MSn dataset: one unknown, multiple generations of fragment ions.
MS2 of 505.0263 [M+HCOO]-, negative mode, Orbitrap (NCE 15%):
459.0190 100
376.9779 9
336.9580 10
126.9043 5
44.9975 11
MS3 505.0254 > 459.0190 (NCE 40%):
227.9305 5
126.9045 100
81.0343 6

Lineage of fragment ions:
C21H18IN2O5- -(CH2O2)-> C20H16IN2O3-
Formula: C20H17IN2O3
Which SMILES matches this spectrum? COc1ccc(N2C(=O)c3cc(I)ccc3NC2c2ccc(C)o2)cc1
